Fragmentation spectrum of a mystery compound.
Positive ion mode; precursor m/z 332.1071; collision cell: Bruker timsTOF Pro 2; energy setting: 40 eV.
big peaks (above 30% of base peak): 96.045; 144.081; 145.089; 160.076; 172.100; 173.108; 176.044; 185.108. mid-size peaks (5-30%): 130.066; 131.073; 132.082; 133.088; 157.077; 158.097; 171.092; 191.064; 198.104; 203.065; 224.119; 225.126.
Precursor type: [M+H]+
Suggest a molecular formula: C16H17N3O3S
In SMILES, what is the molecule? Cc1cc(C)cc(-n2ccnc2S(=O)(=O)Cc2cc(C)on2)c1
Name: 3-({[1-(3,5-dimethylphenyl)-1H-imidazol-2-yl]sulfonyl}methyl)-5-methyl-1,2-oxazole
